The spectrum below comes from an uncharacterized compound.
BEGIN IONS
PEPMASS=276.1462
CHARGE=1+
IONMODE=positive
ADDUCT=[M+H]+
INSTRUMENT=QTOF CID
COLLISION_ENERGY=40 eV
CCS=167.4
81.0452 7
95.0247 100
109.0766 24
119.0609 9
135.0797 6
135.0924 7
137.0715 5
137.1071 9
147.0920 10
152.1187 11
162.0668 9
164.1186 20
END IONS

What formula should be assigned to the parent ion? C13H18N5O2+
What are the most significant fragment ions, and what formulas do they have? 164.1186 C9H14N3+; 109.0766 C6H9N2+; 95.0247 C4H3N2O+
Loss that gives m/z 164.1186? C4H4N2O2
So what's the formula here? C13H17N5O2
How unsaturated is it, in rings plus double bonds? 8
Structural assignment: CCn1cc(C2OCCC2NC(=O)c2cc[nH]n2)cn1
